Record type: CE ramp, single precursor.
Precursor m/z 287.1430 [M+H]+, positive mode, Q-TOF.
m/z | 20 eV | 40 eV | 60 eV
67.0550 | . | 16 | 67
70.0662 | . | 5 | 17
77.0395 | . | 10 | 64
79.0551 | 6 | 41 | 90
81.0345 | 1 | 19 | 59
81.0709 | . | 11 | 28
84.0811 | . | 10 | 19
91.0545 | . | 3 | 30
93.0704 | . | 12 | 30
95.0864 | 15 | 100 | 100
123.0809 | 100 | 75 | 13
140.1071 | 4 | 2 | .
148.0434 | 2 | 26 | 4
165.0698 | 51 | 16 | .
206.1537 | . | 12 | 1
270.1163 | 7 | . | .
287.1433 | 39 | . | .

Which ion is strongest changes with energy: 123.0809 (C8H11O+) at the low end, 95.0864 (C7H11+) at the high end.
Question: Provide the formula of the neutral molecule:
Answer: C13H22N2O3S
Question: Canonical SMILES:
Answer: NS(=O)(=O)CC1CCCN1C(=O)C1C2CCCCC21
